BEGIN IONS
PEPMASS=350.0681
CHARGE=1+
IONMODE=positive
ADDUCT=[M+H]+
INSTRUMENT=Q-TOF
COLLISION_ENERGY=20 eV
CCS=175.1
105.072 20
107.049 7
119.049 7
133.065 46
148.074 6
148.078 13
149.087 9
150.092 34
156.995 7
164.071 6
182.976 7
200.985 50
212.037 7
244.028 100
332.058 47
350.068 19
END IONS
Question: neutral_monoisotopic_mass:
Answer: 349.0620
Question: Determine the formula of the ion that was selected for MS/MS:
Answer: C16H16NO6S+
Question: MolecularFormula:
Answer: C16H15NO6S
Question: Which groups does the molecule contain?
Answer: carboxylic acid; phenol; sulfonamide; benzene ring
Question: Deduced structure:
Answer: O=C(O)c1cc(S(=O)(=O)N2CCOc3ccccc3C2)ccc1O
